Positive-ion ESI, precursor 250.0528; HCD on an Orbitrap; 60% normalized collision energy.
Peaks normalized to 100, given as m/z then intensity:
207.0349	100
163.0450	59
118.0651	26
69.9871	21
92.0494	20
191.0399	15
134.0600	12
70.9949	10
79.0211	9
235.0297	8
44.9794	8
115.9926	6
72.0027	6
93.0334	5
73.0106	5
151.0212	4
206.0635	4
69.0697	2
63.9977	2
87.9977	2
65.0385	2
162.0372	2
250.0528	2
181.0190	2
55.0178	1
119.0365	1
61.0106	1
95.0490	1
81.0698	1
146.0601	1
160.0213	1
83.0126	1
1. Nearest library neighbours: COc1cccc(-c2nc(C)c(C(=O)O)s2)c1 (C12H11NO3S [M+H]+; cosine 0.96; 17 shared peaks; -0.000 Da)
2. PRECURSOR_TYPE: [M+H]+
3. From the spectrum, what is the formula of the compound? C12H11NO3S
4. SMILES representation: COc1ccc(-c2nc(C)c(C(=O)O)s2)cc1
